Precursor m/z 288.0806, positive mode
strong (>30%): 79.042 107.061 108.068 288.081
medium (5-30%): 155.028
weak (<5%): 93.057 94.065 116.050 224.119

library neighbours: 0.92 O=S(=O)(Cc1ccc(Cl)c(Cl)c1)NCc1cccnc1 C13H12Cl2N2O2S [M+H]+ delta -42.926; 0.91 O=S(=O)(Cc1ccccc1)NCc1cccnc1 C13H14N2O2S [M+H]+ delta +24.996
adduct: [M+H]+
candidate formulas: C14H13N3O2S (+1.7 ppm), C13H15ClFNO3 (+3.0 ppm), C16H14ClNO2 (+7.0 ppm); 40 CHNOPSFCl formulas within 10 ppm
formula: C14H13N3O2S
fragments: 108.068 C6H8N2+, 107.061 C6H7N2+, 79.042 C5H5N+
smiles: N#Cc1ccc(CS(=O)(=O)NCc2cccnc2)cc1
instrument: Bruker timsTOF Pro 2
collision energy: stepped 20/40/60 eV
ccs: 163.1
